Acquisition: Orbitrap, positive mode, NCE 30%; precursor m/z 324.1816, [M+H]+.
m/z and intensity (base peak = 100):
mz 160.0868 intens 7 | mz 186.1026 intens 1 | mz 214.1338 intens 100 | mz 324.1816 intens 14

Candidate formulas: C10H22F5N5O (-0.4 ppm), C18H21N5O (-0.9 ppm), C17H25NO5 (+3.3 ppm); 11 CHNOPSFCl formulas within 5 ppm
Neutral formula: C18H21N5O
Key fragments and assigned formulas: 214.1338 C13H16N3+, 160.0868 C9H10N3+
Resolved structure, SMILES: Cc1ccc(OCC2CCN(c3nc4ccccc4n3C)C2)nn1
